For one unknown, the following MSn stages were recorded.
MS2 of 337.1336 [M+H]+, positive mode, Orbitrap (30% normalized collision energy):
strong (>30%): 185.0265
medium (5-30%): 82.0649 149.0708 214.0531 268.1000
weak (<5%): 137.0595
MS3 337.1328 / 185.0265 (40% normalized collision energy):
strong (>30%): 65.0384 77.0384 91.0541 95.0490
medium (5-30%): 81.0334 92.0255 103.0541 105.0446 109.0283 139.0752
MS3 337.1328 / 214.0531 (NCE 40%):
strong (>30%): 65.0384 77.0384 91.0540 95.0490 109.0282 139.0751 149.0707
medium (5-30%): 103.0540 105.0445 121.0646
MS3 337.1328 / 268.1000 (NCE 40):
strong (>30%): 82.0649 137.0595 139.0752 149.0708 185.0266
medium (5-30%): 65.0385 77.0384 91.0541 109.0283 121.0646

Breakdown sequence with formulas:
C15H21N4O3S+, minus C7H12N4 gives C8H9O3S+
C15H21N4O3S+, minus C6H9N3 gives C9H12NO3S+
C15H21N4O3S+, minus C2H3N3 gives C13H18NO3S+
1. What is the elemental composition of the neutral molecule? C15H20N4O3S
2. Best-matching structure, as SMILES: CCOc1ccc(S(=O)(=O)N2CCC(n3ccnn3)CC2)cc1
